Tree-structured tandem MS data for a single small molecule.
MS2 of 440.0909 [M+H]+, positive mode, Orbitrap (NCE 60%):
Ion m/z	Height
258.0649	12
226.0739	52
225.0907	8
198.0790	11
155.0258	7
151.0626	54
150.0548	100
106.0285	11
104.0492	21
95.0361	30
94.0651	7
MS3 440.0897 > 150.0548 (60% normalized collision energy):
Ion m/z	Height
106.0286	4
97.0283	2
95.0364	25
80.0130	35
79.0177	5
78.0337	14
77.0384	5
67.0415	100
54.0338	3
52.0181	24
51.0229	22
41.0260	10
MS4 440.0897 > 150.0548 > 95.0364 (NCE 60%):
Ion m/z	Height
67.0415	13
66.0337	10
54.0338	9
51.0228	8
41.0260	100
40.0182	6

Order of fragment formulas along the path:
C21H18N3O6S+ -(C13H10N2O4S)-> C8H8NO2+ -(C3H3O)-> C5H5NO+
FORMULA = C21H17N3O6S
SMILES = CN1C(=O)c2cc(S(=O)(=O)Nc3ccc4c(c3)OCCO4)ccc2Oc2cccnc21
